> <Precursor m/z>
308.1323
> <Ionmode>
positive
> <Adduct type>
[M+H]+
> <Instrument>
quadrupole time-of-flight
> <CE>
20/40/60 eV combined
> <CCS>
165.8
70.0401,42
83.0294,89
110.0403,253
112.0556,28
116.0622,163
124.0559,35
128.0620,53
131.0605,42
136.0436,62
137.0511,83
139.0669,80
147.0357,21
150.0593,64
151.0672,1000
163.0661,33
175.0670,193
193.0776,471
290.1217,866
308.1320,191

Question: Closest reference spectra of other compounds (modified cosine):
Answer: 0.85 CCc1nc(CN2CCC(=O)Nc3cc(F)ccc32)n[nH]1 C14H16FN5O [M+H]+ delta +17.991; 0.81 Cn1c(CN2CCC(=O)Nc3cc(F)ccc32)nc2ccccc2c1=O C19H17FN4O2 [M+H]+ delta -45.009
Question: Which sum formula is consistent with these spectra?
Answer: C14H15F2N5O
Question: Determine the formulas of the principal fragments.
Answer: 290.1217 C14H14F2N5+; 193.0776 C10H10FN2O+; 175.0670 C10H8FN2+; 139.0669 C7H8FN2+; 137.0511 C7H6FN2+; 128.0620 C5H7FN3+; 116.0622 C4H7FN3+; 110.0403 C6H5FN+
Question: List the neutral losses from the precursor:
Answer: H2O (water) to 290.1217
Question: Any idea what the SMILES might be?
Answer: O=C1CCN(Cc2ncnn2CCF)c2ccc(F)cc2N1
